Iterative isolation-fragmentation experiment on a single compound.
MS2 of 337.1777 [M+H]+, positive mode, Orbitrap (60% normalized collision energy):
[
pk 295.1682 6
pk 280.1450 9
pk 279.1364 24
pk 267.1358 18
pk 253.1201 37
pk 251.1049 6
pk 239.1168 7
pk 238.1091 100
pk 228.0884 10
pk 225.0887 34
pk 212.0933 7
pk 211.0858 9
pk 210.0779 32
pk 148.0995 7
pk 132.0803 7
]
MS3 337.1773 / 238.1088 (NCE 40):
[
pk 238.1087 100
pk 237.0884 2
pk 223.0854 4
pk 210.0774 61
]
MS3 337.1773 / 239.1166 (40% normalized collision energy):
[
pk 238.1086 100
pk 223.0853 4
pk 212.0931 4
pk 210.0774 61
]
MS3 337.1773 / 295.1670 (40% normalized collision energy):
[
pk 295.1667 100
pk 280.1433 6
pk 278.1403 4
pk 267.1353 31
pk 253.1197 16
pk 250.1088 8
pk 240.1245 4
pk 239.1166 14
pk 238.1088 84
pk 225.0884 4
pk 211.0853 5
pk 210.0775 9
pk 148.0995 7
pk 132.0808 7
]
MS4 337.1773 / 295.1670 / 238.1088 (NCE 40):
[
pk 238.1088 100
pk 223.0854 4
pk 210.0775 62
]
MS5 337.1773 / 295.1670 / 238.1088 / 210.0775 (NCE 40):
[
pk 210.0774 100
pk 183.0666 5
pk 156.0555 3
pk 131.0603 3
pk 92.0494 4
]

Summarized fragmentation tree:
C18H21N6O+, minus C5H9NO gives C13H12N5+
C18H21N6O+, minus C5H8NO gives C13H13N5+
C18H21N6O+, minus C2H2O gives C16H19N6+, minus C3H7N gives C13H12N5+, minus C2H4 gives C11H8N5+
What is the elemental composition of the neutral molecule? C18H20N6O. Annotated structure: c1nc(Nc2ccc(N(C(C)=O)C3CC3)cc2)c2ncn(CC)c2n1.
